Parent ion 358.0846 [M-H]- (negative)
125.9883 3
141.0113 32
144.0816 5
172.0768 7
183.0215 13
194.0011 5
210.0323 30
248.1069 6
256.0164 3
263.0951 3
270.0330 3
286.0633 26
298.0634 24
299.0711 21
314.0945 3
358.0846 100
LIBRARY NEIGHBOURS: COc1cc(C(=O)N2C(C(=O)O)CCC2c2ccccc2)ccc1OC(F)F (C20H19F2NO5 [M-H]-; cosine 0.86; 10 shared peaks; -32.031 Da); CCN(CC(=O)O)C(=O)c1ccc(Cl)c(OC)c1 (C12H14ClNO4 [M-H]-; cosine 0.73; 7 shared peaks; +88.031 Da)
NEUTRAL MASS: 359.0924
FORMULA: C19H18ClNO4
FRAGMENTS: 299.0711 C17H14ClNO2-; 298.0634 C17H13ClNO2-; 286.0633 C16H13ClNO2-; 210.0323 C10H9ClNO2-; 141.0113 C7H6ClO-
SMILES: COc1cc(C(=O)N2C(C(=O)O)CCC2c2ccccc2)ccc1Cl
NAME: (5S)-1-(4-chloro-3-methoxybenzoyl)-5-phenylpyrrolidine-2-carboxylic acid
INSTRUMENT: Bruker timsTOF Pro 2
COLLISION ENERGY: 20/40/60 eV combined
CCS: 183.7
